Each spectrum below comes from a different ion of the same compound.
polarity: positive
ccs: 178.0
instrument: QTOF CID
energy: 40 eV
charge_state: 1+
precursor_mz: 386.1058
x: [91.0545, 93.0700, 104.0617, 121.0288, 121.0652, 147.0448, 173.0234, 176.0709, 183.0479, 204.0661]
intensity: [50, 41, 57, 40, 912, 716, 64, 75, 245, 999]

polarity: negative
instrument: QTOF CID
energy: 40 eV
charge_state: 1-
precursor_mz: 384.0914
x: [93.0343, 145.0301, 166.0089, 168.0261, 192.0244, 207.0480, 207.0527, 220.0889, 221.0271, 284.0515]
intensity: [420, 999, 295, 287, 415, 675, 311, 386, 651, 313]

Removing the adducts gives 385.0985 from 386.1058 as [M+H]+; 385.0987 from 384.0914 as [M-H]-.
1. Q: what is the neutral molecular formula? C20H19NO5S
2. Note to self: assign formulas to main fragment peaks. from the [M+H]+ precursor, 204.0661 C11H10NO3+; 183.0479 C9H11O2S+; 176.0709 C10H10NO2+; 173.0234 C10H5O3+; 147.0448 C9H7O2+
3. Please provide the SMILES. CC(c1ccc(S(C)(=O)=O)cc1)N(C)C(=O)c1cc(=O)c2ccccc2o1
4. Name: N-[1-(4-methanesulfonylphenyl)ethyl]-N-methyl-4-oxo-4H-chromene-2-carboxamide
